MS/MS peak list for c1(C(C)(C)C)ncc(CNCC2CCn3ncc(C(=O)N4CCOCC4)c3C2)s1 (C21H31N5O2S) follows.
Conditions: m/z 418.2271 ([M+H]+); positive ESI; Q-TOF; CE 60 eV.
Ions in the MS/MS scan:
77.039 8; 79.054 8; 93.070 11; 96.081 31; 120.081 70; 127.054 11; 137.043 100; 139.044 19; 142.069 13; 154.069 54; 161.071 18; 190.098 12
Ion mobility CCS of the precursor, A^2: 197.0
